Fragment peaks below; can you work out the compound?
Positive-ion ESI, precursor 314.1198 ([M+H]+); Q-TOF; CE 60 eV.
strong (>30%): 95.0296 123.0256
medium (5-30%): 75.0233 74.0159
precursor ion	C18H17FNO3+
formula	C18H16FNO3
rdbe	11
groups	ester; amide; methoxy; benzene ring; aryl fluoride
smiles	COC(=O)C1CCN(C(=O)c2ccc(F)cc2)c2ccccc21
